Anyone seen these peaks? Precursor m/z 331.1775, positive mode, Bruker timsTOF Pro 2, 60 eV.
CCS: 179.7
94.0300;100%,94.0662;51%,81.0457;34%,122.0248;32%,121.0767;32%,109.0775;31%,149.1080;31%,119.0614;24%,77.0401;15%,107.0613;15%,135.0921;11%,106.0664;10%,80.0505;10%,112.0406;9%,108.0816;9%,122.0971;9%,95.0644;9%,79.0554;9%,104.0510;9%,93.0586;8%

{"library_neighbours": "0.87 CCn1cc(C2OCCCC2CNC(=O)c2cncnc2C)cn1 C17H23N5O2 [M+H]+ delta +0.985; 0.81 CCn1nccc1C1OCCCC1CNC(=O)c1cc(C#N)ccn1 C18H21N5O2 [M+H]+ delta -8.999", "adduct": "[M+H]+", "neutral_mass": "330.1692", "formula": "C17H22N4O3", "smiles": "CCn1cc(C2OCCCC2CNC(=O)c2ncccc2O)cn1", "name": "N-{[(2R,3S)-2-(1-ethyl-1H-pyrazol-4-yl)oxan-3-yl]methyl}-3-hydroxypyridine-2-carboxamide"}
